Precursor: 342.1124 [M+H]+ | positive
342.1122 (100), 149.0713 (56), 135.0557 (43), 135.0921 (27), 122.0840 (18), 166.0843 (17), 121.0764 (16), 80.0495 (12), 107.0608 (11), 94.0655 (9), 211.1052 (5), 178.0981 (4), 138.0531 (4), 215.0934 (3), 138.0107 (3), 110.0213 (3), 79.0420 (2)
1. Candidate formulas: C12H13F2N7O3 (+1.0 ppm), C14H17ClFN5O2 (-1.0 ppm), C17H16ClN5O (+2.3 ppm), C12H16FN7O2S (-5.6 ppm), C7H19F4N7S2 (-8.3 ppm); 74 CHNOPSFCl formulas within 10 ppm
2. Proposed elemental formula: C17H16ClN5O
3. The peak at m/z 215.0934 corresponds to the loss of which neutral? C6H6ClN
4. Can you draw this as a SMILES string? CN(C)c1ccc(C(=O)Nc2cnn(-c3ccccc3Cl)c2)cn1
5. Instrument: Bruker timsTOF Pro 2
6. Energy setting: stepped 20/40/60 eV
7. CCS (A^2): 182.3
